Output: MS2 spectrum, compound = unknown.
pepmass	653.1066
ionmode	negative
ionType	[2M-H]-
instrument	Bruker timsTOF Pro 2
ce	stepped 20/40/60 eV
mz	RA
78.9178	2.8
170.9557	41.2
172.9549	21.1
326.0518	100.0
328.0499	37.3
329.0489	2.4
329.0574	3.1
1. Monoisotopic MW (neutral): 327.0582
2. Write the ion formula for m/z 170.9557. C5H4BrN2-
3. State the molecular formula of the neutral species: C13H18BrN3O2
4. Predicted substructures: urea, pyridine, aryl bromide
5. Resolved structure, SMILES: CC1(C)CC(NC(=O)Nc2ccncc2Br)CCO1
